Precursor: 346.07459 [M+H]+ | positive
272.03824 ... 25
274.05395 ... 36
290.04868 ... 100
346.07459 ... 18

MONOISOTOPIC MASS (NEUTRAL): 345.0680. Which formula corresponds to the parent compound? C17H13ClFN3O2. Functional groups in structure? ester, aniline nitrogen, benzene ring, pyrimidine, aryl fluoride, aryl chloride. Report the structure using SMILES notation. CCOC(=O)c1nc(Nc2ccc(F)c(Cl)c2)c2ccccc2n1. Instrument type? Orbitrap ID-X. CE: NCE 30%.
